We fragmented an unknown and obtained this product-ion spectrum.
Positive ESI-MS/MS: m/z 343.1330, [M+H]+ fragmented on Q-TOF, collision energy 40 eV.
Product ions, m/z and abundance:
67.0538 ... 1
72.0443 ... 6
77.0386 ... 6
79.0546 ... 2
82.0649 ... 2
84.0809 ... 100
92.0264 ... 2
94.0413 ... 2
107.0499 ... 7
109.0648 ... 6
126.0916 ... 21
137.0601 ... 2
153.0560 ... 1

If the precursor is [M+H]+, then M = 343.1330 - 1.0073 = 342.1257 Da.
Of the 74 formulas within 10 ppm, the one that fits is C15H22N2O5S (+2.3 ppm, RDBE 6).
Sub-formulas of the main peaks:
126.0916 C7H12NO+, loss of C8H11NO4S
109.0648 C7H9O+, loss of C8H14N2O4S
107.0499 C7H7O+, loss of C8H16N2O4S
84.0809 C5H10N+, loss of C10H13NO5S; tetrahydropyridinium (piperidine type)
77.0386 C6H5+, loss of C9H18N2O5S; phenyl
72.0443 C3H6NO+, loss of C12H17NO4S
Which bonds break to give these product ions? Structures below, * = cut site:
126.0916 *C1CCN(C(C)=O)CC1
84.0809 *C1CCN(*)CC1
The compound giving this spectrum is N-(1-acetylpiperidin-4-yl)-2,5-dimethoxybenzene-1-sulfonamide, C15H22N2O5S, SMILES COc1ccc(OC)c(S(=O)(=O)NC2CCN(C(C)=O)CC2)c1.
